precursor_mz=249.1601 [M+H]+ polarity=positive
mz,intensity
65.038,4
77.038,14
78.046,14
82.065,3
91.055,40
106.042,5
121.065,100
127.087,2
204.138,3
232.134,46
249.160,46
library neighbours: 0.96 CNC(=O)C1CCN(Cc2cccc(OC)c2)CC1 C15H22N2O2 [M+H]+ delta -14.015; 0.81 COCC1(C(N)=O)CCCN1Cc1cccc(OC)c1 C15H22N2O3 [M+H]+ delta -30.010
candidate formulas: C7H20N8S (-1.4 ppm), C14H20N2O2 (+1.4 ppm), C11H21FN2O3 (-3.2 ppm), C12H25O3P (-5.3 ppm), C7H17FN8O (+7.6 ppm); 7 CHNOPSFCl formulas within 10 ppm
formula: C14H20N2O2
diagnostic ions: 91.055 = benzyl/tropylium; 77.038 = phenyl
groups: amide; methoxy; tertiary amine; benzene ring; piperidine
smiles: COc1cccc(CN2CCC(C(N)=O)CC2)c1
instrument: Bruker timsTOF Pro 2
collision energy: stepped 20/40/60 eV
ccs: 157.6
